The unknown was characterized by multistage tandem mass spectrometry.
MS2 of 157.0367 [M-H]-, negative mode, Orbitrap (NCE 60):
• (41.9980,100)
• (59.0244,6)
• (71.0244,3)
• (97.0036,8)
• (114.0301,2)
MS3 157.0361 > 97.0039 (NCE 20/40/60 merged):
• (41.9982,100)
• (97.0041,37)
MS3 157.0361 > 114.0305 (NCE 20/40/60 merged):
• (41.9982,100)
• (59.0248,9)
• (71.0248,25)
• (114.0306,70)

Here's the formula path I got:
C4H5N4O3- -(CH4N2O)-> C3HN2O2-
C4H5N4O3- -(CHNO)-> C3H4N3O2-
Question: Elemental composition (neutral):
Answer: C4H6N4O3
Question: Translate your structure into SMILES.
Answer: C1(=O)NC(=O)C(NC(N)=O)N1
Question: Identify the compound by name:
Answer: allantoin
